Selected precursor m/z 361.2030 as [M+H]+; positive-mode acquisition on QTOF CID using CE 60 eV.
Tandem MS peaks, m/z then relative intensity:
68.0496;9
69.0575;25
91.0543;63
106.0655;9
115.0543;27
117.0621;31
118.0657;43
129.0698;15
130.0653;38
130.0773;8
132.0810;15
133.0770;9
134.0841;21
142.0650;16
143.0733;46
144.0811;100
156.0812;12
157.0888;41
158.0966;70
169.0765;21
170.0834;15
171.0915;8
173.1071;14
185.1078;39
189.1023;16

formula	C22H24N4O
smiles	Cc1cccc(-n2cc(CNc3ccc4c(c3)CCCC(=O)N4)c(C)n2)c1
